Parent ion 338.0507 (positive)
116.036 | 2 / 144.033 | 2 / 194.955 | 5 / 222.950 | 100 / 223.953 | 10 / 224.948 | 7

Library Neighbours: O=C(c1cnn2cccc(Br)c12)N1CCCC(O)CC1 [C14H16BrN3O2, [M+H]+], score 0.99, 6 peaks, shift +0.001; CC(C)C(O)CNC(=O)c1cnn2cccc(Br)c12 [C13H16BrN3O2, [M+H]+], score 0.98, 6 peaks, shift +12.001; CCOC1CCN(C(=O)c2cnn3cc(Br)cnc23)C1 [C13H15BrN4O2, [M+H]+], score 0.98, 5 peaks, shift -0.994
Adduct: [M+H]+
Formula: C14H16BrN3O2
Fragments: 222.950 C8H4BrN2O+, 194.955 C7H4BrN2+
Smiles: CC1(CO)CCCN1C(=O)c1cnn2cccc(Br)c12
Instrument: Bruker timsTOF Pro 2
Collision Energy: 40 eV
Ccs: 163.9
